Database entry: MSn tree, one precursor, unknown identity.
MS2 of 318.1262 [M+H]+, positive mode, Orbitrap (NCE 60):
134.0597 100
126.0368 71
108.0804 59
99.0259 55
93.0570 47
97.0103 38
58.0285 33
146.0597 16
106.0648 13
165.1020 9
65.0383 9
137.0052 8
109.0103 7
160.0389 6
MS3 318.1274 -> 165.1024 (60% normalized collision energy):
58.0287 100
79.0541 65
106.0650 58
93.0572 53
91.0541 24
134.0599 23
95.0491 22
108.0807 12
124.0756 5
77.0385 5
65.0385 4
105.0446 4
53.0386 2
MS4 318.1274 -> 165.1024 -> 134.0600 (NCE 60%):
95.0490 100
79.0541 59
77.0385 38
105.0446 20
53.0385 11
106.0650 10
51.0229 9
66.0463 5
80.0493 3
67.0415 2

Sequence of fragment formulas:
C16H20N3O2S+ -(C7H7NOS)-> C9H13N2O+ -(CH5N)-> C8H8NO+
- Give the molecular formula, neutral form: C16H19N3O2S
- Enter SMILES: CNC(=O)c1ccc(NC(=O)C(N)Cc2cccs2)c(C)c1
